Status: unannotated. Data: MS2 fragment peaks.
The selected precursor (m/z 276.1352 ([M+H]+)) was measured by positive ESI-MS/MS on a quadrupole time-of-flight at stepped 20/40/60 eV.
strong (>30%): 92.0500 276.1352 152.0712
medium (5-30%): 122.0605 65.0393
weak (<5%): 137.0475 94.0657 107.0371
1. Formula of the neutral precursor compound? C14H17N3O3
2. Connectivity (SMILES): c1cnc(Cn2cnc(C)c(C)c2=O)c(OC)c1OC
